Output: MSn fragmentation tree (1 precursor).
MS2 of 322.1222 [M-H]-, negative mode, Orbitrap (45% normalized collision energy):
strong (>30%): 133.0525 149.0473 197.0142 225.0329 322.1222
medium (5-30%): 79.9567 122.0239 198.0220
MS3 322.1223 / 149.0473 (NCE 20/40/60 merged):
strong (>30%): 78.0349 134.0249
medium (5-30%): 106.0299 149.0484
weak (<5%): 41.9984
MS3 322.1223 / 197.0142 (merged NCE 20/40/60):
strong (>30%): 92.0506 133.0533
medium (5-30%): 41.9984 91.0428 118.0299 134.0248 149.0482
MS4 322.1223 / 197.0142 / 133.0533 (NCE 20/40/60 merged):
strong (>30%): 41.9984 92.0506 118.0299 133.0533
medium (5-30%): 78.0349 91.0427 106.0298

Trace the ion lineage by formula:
C15H20N3O3S-, minus C7H13N2 gives C8H7NO3S-, minus O2S gives C8H7NO-
1. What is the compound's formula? C15H21N3O3S
2. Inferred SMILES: CC(=O)Nc1ccc(S(=O)(=O)N2CC(N3CCCC3)C2)cc1
